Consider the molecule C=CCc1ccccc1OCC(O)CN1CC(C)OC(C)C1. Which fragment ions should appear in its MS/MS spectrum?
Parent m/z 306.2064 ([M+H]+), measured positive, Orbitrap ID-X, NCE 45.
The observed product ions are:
30-100%:
128.1065 [C7H14NO+]
5-30%:
172.1328 [C9H18NO2+]	70.0647 [C4H8N+]	154.1220 [C9H16NO+]	130.1221 [C7H16NO+]	110.0960 [C7H12N+]	91.0538 [C7H7+]	114.0909 [C6H12NO+]	98.0959 [C6H12N+]	173.0959 [C12H13O+]
0-5%:
131.0488 [C9H7O+]	72.0805 [C4H10N+]	117.0695 [C9H9+]	107.0486 [C7H7O+]	147.0800 [C10H11O+]	145.0643 [C10H9O+]
